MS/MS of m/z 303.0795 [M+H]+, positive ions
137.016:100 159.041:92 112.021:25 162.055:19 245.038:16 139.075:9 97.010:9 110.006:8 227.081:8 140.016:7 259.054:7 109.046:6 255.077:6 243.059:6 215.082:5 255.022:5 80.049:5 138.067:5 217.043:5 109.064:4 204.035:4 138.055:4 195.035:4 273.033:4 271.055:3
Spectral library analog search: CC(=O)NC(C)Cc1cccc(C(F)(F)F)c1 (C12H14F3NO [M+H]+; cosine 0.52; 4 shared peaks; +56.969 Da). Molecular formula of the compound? C15H14N2O3S. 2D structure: c1(Nc2ccc(OC)cc2OC)nc(-c2ccoc2)cs1. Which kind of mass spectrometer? Orbitrap ID-X. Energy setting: NCE 60%.
